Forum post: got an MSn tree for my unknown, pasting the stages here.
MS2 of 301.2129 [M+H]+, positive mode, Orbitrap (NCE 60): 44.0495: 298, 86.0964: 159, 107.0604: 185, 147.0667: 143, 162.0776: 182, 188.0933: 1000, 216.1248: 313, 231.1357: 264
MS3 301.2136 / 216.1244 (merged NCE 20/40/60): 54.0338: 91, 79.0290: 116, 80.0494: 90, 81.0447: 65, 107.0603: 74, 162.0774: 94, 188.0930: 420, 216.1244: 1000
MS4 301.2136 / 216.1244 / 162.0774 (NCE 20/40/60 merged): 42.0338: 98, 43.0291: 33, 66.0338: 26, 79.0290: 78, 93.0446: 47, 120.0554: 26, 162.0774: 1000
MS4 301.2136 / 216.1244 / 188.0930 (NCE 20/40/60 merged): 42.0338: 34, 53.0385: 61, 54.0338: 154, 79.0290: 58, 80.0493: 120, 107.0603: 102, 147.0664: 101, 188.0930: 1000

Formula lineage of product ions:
C16H25N6+, minus C5H11N gives C11H14N5+, minus C4H6 gives C7H8N5+
C16H25N6+, minus C5H11N gives C11H14N5+, minus C2H4 gives C9H10N5+
formula: C16H24N6
smiles: CC(C)N1CCN(c2ccc3nnc(C4CCC4)n3n2)CC1
name: 1-{3-CYCLOBUTYL-[1,2,4]TRIAZOLO[4,3-B]PYRIDAZIN-6-YL}-4-(PROPAN-2-YL)PIPERAZINE
